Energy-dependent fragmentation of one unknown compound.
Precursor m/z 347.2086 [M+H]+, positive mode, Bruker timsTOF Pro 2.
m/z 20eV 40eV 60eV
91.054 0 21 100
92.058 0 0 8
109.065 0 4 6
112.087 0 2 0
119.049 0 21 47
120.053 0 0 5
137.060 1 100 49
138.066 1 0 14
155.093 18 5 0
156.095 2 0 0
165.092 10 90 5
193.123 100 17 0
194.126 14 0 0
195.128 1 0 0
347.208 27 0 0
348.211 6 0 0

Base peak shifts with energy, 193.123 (C12H17O2+) first, then 91.054 (C7H7+) at the top of the ramp.
fragments	193.123 C12H17O2+, 165.092 C10H13O2+, 155.093 C6H11N4O+, 137.060 C8H9O2+, 119.049 C8H7O+, 91.054 C7H7+
formula	C18H26N4O3
smiles	CCOc1ccc(C(C)NC(=O)c2c(C)nn(C)c2N)cc1OCC
